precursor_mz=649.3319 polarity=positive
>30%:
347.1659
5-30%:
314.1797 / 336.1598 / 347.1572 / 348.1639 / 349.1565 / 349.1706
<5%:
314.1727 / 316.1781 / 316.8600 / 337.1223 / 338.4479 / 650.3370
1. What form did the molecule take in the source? [2M+Na]+
2. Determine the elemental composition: C16H27NO3S
3. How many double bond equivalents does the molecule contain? 4
4. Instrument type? Bruker timsTOF Pro 2
5. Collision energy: 20 eV
6. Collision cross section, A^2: 247.7
